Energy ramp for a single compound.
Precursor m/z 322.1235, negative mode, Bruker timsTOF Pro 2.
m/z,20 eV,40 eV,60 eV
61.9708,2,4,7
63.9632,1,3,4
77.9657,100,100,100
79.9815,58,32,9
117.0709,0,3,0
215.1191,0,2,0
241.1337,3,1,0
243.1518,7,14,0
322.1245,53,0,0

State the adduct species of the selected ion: [M-H]-. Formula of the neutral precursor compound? C15H21N3O3S. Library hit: N-[(1-phenylcyclopropyl)methyl]-1-sulfamoylpyrrolidine-2-carboxamide. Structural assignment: NS(=O)(=O)N1CCCC1C(=O)NCC1(c2ccccc2)CC1.
